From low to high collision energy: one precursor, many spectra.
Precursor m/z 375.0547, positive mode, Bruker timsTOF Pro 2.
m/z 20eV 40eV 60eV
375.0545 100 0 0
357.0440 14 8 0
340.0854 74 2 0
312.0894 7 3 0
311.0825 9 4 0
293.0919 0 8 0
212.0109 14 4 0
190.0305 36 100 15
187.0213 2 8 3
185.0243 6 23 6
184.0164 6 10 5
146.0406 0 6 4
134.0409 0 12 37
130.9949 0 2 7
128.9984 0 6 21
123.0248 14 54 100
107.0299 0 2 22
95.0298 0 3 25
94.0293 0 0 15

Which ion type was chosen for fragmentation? [M+H]+
Which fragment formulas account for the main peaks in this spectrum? 357.0440 C18H11ClFN2O3+; 340.0854 C18H13FN2O4+; 212.0109 C9H7ClNO3+; 190.0305 C10H5FNO2+; 184.0164 C8H7ClNO2+; 134.0409 C8H5FN+; 95.0298 C6H4F+
Molecular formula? C18H12ClFN2O4
Structure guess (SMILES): O=C(Nc1cc2c(cc1Cl)OCCO2)c1cc(-c2ccccc2F)on1
